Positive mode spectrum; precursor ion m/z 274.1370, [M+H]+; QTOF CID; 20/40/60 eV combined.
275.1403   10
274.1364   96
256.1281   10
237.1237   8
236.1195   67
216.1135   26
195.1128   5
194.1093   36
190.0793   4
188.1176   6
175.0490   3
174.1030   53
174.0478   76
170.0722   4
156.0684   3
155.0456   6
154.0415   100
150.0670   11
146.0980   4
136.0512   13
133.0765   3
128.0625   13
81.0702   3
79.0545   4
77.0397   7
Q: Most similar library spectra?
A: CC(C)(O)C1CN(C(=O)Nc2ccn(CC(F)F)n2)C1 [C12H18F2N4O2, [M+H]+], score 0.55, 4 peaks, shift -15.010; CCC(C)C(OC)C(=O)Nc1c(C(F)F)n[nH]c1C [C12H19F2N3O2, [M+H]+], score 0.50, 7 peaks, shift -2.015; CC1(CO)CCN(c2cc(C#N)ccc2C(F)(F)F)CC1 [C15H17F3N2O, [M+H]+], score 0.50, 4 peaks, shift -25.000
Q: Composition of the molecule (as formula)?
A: C12H17F2N3O2
Q: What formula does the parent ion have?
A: C12H18F2N3O2+
Q: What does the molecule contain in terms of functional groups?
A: amide, alcohol, pyrazole
Q: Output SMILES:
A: Cc1[nH]nc(C(F)F)c1NC(=O)CC1(O)CCCC1
Q: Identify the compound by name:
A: N-[3-(difluoromethyl)-5-methyl-1H-pyrazol-4-yl]-2-(1-hydroxycyclopentyl)acetamide
